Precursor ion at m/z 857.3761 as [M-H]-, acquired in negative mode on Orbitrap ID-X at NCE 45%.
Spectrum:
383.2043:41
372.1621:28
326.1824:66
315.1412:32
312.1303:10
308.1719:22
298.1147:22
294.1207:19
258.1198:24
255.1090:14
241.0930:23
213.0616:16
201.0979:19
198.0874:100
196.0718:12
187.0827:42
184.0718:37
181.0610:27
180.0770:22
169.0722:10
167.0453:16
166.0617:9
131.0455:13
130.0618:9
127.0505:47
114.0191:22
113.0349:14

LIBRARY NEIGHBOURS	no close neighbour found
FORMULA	C33H54N12O15
FRAGMENTS	383.2043 C16H27N6O5-; 294.1207 C12H16N5O4-; 198.0874 C8H12N3O3-; 196.0718 C8H10N3O3-; 187.0827 C6H11N4O3-; 181.0610 C8H9N2O3-; 180.0770 C8H10N3O2-; 114.0191 C4H4NO3-
SMILES	CC(NC(=O)C1CCC(=O)N1)C(=O)NC(CCCCN)C(=O)NC(CO)C(=O)NC(CCC(N)=O)C(=O)NCC(=O)NCC(=O)NC(CO)C(=O)NC(CC(N)=O)C(=O)O
NAME	Nonathymulin
